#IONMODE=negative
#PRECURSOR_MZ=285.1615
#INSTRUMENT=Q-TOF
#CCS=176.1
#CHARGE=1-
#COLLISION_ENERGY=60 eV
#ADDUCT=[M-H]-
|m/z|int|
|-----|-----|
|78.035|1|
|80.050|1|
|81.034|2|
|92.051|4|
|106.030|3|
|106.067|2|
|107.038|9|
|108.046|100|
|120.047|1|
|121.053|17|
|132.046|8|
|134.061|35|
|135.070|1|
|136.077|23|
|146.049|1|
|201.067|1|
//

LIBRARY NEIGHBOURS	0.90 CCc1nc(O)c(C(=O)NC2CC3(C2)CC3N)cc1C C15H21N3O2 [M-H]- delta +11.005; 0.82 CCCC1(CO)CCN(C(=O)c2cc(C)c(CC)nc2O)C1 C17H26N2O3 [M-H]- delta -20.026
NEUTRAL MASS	286.1681
CANDIDATE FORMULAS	C17H22N2O2 (+2.3 ppm), C7H23FN8OS (-4.1 ppm), C11H24F2N2O4 (-5.7 ppm), C10H19FN8O (+7.7 ppm); 16 CHNOPSFCl formulas within 10 ppm
FORMULA	C17H22N2O2
SMILES	CCc1nc(O)c(C(=O)N2CC=CC23CCCC3)cc1C
